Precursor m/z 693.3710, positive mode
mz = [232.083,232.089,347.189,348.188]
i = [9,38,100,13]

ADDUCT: [2M+H]+
FORMULA: C18H23FN4O2
INSTRUMENT: Bruker timsTOF Pro 2
COLLISION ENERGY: 60 eV
CCS: 292.4
